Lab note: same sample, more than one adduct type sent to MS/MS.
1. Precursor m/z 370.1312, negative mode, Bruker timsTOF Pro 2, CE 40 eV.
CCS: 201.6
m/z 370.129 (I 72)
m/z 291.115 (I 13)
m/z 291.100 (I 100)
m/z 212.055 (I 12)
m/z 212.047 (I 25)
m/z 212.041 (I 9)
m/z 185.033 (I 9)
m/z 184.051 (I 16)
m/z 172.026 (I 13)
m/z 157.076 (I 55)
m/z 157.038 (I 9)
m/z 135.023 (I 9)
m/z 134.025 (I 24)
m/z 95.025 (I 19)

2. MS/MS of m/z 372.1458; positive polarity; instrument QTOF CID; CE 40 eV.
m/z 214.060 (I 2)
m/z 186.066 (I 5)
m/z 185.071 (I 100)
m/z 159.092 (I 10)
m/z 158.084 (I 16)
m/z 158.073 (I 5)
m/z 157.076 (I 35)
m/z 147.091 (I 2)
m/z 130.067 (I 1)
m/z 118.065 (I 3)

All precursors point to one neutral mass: 371.1385 from 370.1312 as [M-H]-, 371.1385 from 372.1458 as [M+H]+.
formula	C21H17N5O2
fragments	from the [M+H]+ precursor, 185.071 C11H9N2O+, 159.092 C10H11N2+, 158.084 C10H10N2+, 158.073 C9H8N3+, 157.076 C10H9N2+
smiles	c1cc(Oc2cnccn2)ccc1NC(=O)c1ccc2nc(C)c(C)nc2c1
